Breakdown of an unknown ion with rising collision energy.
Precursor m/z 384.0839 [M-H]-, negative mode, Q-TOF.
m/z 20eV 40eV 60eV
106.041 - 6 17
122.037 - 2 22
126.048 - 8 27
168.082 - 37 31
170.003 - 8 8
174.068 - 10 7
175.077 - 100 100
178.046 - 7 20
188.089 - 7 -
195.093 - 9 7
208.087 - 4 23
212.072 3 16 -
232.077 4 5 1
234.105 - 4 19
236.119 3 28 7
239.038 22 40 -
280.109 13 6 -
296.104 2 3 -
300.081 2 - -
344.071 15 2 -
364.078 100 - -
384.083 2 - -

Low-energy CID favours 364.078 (C16H15FN3O4S-), whereas high-energy CID favours 175.077 (C11H11O2-).
Fragments: 364.078 C16H15FN3O4S-; 344.071 C16H14N3O4S-; 239.038 C11H11O4S-; 175.077 C11H11O2-; 106.041 C5H4N3-
Formula: C16H17F2N3O4S
Smiles: Cc1[nH]nc(C(F)F)c1NS(=O)(=O)c1cc(C(=O)O)cc2c1CCCC2
